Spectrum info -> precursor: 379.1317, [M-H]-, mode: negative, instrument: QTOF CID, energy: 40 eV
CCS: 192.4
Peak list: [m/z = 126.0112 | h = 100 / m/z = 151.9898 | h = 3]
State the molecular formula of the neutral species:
C21H21ClN4O
Annotated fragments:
126.0112 C6H5ClN-
Structural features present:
amide; benzene ring; pyridine; pyrazole; aryl chloride
Best-matching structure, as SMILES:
Cc1cnn(C2CCCc3ccccc32)c1NC(=O)Cc1ccc(Cl)cn1
